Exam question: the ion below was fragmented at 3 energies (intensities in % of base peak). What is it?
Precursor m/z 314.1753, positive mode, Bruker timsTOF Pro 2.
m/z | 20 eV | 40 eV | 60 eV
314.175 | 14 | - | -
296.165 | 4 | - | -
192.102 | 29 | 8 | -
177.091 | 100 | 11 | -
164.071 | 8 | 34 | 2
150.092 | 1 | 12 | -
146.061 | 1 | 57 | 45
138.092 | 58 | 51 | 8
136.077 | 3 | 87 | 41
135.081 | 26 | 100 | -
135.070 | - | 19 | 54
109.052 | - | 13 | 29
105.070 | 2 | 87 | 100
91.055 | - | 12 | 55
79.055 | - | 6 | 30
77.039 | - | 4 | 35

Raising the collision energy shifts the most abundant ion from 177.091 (C11H13O2+) to 105.070 (C8H9+).
Adduct: [M+H]+
Fragments: 192.102 C11H14NO2+, 177.091 C11H13O2+, 164.071 C9H10NO2+, 150.092 C9H12NO+, 146.061 C9H8NO+, 138.092 C8H12NO+, 136.077 C8H10NO+, 135.081 C9H11O+
Formula: C19H23NO3
Smiles: CCc1cc(O)ccc1NC(=O)CCOc1ccc(C)cc1C
